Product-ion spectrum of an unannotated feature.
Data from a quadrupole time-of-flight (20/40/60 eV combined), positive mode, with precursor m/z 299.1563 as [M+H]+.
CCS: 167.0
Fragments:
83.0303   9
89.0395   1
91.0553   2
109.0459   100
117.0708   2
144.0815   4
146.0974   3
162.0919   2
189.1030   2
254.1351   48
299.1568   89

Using [M+H]+, the arithmetic 299.1563 - 1.0073 gives 298.1490 Da for M.
Elemental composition C18H19FN2O (+3.0 ppm, RDBE 10), picked from 26 formulas within 10 ppm.
Peak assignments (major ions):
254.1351 C17H17FN+, loss of formamide (or NH3 + CO) (CH3NO)
109.0459 C7H6F+, loss of C11H14N2O; fluorobenzyl
Substructures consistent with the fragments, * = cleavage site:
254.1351 *C1(c2ccccc2)CCN(Cc2ccccc2F)C1
109.0459 *Cc1ccccc1F
Conclusion: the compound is c1(C2(C(N)=O)CCN(Cc3ccccc3F)C2)ccccc1, formula C18H19FN2O.
